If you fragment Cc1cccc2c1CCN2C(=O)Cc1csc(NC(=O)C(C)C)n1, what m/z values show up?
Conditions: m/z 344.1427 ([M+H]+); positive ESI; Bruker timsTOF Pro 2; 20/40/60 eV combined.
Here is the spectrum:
{344.143:100 C18H22N3O2S+,274.102:43 C14H16N3OS+,211.055:13,183.059:22 C8H11N2OS+,160.076:50 C10H10NO+,141.012:12 C5H5N2OS+,134.097:56 C9H12N+,132.081:8 C9H10N+,119.073:6 C8H9N+,117.058:3 C8H7N+,113.017:34 C4H5N2S+}
Ion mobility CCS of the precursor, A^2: 189.3
